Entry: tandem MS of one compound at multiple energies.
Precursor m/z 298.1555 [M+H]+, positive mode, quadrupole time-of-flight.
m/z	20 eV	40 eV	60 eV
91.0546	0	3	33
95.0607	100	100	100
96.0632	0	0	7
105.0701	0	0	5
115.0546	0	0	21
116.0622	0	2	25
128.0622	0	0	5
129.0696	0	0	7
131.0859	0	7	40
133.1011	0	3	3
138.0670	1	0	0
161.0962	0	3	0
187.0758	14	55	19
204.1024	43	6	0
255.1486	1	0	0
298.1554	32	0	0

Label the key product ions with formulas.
204.1024 C12H14NO2+; 187.0758 C12H11O2+; 131.0859 C10H11+; 116.0622 C9H8+; 115.0546 C9H7+; 95.0607 C5H7N2+
State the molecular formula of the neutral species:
C17H19N3O2
Canonical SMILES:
Cc1ccc(C)c2c(C)c(C(=O)NC(C)c3ncc[nH]3)oc12
Exam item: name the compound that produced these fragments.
N-[(1R)-1-(1H-imidazol-2-yl)ethyl]-3,4,7-trimethyl-1-benzofuran-2-carboxamide
